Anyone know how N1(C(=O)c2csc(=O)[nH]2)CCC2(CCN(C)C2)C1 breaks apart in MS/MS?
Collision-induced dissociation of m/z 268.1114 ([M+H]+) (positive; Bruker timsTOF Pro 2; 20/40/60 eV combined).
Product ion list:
Mass	int
82.0652	0.04
96.0815	0.07
98.0960	0.05
110.0970	0.06
124.1121	0.22
127.9804	0.29
141.1393	0.73
268.1121	1.00
CCS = 191.1
